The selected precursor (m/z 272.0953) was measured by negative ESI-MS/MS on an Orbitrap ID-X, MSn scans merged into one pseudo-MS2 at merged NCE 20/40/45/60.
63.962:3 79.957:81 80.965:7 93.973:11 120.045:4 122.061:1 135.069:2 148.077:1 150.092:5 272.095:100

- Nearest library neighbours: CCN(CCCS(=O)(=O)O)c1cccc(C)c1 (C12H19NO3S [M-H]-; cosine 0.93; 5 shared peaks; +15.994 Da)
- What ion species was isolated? [M-H]-
- What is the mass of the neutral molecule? 273.1035
- Formulas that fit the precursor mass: C9H17F2NO6 (+0.7 ppm), C10H21F2NOS2 (-2.5 ppm), C12H19NO4S (-3.3 ppm), C8H12F5N5 (+4.7 ppm); 11 CHNOPSFCl formulas within 5 ppm
- Top-ranked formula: C12H19NO4S
- Proposed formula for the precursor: C12H18NO4S-
- Any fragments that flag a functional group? 79.957 = SO3 radical anion
- Identify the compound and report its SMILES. CCN(CCCS(=O)(=O)O)c1cccc(OC)c1
